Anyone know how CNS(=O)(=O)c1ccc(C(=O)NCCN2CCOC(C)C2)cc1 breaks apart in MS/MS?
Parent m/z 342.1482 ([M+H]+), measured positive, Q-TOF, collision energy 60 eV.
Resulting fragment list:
241.0647	6	C10H13N2O3S+
198.0235	29	C8H8NO3S+
170.0269	2	C7H8NO2S+
147.0685	38	C9H9NO+
134.0606	100	C8H8NO+
122.0604	10	C7H8NO+
121.0287	35
106.0657	27	C7H8N+
104.0263	15
94.0656	3	C6H8N+
93.0337	15	C6H5O+
79.0548	13	C6H7+
78.0009	4	CH4NOS+
77.0388	11	C6H5+
75.0232	4	C6H3+
67.0552	2	C5H7+
65.0387	3	C5H5+
